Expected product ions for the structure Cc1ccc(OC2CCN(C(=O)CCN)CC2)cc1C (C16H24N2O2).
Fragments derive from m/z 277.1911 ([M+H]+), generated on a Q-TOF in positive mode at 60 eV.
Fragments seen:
(68.0498, 13); (70.0658, 12); (77.0387, 59); (79.0543, 62); (82.0652, 27); (84.0806, 94); (91.0544, 28); (96.0811, 13); (103.0541, 36); (105.0700, 100); (108.0567, 15); (119.0862, 14); (135.0806, 21); (138.0922, 18); (161.0969, 11)
CCS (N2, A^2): 176.3
